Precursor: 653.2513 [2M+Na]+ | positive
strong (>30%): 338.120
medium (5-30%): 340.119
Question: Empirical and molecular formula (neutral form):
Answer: C15H22FNO3S
Question: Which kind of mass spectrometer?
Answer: Bruker timsTOF Pro 2
Question: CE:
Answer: stepped 20/40/60 eV
Question: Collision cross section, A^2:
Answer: 264.9
